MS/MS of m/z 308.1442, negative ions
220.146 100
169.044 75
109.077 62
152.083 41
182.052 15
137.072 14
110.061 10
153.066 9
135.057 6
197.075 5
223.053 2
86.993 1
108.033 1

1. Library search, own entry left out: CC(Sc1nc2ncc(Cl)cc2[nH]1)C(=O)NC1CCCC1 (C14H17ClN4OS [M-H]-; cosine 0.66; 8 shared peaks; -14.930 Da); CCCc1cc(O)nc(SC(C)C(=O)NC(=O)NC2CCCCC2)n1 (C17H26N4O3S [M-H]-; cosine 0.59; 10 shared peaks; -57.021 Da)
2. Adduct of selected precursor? [M-H]-
3. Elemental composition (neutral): C15H23N3O2S
4. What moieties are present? amide; thioether; pyrimidine
5. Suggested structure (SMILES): CCCc1cc(O)nc(SC(C)C(=O)NC2CCCC2)n1
6. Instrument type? Bruker timsTOF Pro 2
7. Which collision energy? 40 eV
8. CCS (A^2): 176.9
